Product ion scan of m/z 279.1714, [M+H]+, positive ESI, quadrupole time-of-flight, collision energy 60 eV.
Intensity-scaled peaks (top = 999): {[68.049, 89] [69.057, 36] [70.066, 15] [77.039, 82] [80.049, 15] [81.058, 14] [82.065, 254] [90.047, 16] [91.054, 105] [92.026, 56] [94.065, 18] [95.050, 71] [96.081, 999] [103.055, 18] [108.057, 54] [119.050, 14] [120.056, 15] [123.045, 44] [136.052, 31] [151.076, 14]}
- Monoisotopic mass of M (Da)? 278.1630
- Determine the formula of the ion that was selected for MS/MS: C15H23N2O3+
- Fragment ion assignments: 96.081 C6H10N+; 91.054 C7H7+; 82.065 C5H8N+
- The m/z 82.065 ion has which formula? C5H8N+
- Which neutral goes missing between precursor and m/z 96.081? C9H13NO3
- What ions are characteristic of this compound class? 77.039 = phenyl
- Neutral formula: C15H22N2O3
- Number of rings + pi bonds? 6
- Substructures: amide; methoxy; tertiary amine; benzene ring; pyrrolidine
- Annotation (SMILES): COc1ccc(OCCN2CCCC2CC(N)=O)cc1
